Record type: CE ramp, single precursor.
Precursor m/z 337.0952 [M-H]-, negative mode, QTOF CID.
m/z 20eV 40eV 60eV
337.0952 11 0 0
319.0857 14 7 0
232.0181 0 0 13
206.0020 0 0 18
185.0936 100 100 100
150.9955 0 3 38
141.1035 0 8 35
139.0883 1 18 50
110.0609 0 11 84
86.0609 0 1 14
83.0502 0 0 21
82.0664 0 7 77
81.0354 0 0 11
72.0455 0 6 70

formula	C16H19ClN2O4
smiles	CNC(=O)C1CCC(C(=O)O)N(C(=O)Cc2cccc(Cl)c2)C1
